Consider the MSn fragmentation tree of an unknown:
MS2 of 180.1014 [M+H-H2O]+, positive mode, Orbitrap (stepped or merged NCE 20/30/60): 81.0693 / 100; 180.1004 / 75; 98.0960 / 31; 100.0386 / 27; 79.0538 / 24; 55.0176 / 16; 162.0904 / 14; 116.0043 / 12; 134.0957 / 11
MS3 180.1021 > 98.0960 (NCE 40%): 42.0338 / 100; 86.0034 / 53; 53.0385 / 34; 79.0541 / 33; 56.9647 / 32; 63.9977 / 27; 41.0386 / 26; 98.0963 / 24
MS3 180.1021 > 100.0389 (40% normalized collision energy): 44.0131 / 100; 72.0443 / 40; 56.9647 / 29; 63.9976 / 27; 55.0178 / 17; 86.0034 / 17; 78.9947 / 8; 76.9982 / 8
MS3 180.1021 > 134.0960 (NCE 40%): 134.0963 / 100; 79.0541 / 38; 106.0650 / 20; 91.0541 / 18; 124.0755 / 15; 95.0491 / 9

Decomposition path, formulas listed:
C10H14NO2+ -(C4H2O2)-> C6H12N+
C10H14NO2+ -(CH2O2)-> C9H12N+
{"formula": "C10H15NO3", "smiles": "CC(C)(C)c1cnc(CCC(=O)O)o1"}
